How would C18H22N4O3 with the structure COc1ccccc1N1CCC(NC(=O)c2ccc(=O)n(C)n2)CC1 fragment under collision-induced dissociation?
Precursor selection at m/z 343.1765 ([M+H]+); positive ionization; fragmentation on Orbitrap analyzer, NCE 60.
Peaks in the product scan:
136.076:100 55.054:83 121.052:74 162.091:52 174.092:41 137.034:37 134.060:31 190.123:29 120.044:23 130.065:20 155.045:18 133.052:17 147.068:16 160.076:15 148.076:12 135.068:12 131.073:11 175.099:11 67.054:10 106.065:8
